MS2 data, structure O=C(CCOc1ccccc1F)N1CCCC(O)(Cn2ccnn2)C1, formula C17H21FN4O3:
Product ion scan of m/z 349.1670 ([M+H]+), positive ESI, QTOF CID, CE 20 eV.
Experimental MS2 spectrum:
above 30% of base peak: 96.0815; 349.1678 | 5-30%: 183.1247; 250.1241; 262.1242 | below 5%: 114.0919; 138.0928; 155.1192; 167.0507; 209.1300; 280.1359
Collision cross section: 174.2
